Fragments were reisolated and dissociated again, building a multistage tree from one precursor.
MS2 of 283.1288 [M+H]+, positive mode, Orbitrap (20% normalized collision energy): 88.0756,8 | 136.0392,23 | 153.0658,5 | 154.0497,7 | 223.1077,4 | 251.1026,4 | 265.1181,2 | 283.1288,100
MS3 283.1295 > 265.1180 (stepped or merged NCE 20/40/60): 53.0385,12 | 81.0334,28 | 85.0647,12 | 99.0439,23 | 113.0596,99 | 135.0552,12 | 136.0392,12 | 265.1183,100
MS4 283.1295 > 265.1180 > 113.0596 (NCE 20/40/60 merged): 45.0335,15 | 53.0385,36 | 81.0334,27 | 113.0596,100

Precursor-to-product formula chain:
C13H19N2O5+ -(H2O)-> C13H17N2O4+ -(C7H8N2O2)-> C6H9O2+
Question: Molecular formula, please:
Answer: C13H18N2O5
Question: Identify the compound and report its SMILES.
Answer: COCC(C)(CC(=O)O)NC(=O)c1ccc(=O)n(C)c1
